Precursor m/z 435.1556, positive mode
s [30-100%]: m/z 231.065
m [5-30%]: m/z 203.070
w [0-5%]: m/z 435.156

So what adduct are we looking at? [M+H]+
Top-ranked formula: C24H22N2O6
Give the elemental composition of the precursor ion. C24H23N2O6+
For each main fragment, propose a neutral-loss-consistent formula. 231.065 C13H11O4+, 203.070 C12H11O3+
If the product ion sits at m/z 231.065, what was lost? C11H12N2O2
Groups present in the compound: carboxylic acid; amide; phenol; benzene ring; indole
SMILES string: Cc1cc(O)c2c(C)c(CC(=O)NC(Cc3c[nH]c4ccccc34)C(=O)O)c(=O)oc2c1
Instrument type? Orbitrap ID-X
CE: 15% (normalized)
